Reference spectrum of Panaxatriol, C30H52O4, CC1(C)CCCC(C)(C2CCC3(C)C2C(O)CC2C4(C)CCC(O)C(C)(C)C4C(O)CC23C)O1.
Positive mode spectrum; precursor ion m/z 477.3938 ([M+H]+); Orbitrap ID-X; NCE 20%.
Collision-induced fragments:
m 5-30% | 95.085 [C7H11+] / 99.080 [C6H11O+] / 123.117 [C9H15+] / 187.148 [C14H19+] / 203.180 [C15H23+] / 207.175 [C14H23O+] / 423.364 [C30H47O+] / 441.374 [C30H49O2+] / 459.385 [C30H51O3+]
s 30-100% | 109.101 [C8H13+] / 127.112 [C8H15O+] / 217.196 [C16H25+]
